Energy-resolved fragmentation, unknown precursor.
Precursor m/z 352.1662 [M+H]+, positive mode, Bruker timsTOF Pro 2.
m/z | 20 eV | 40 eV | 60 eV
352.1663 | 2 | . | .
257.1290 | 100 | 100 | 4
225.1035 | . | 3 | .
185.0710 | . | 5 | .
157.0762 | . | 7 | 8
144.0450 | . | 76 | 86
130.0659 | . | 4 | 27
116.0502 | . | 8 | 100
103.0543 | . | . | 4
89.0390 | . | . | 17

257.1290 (C15H17N2O2+) dominates at low energy and 116.0502 (C8H6N+) at high energy.
Dominant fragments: 257.1290 C15H17N2O2+, 144.0450 C9H6NO+, 130.0659 C9H8N+, 116.0502 C8H6N+, 89.0390 C7H5+. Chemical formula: C20H21N3O3. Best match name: 2-{3-[(2S,4R)-4-methoxy-2-[(pyridin-3-yloxy)methyl]pyrrolidine-1-carbonyl]phenyl}acetonitrile. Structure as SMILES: COC1CC(COc2cccnc2)N(C(=O)c2cccc(CC#N)c2)C1.
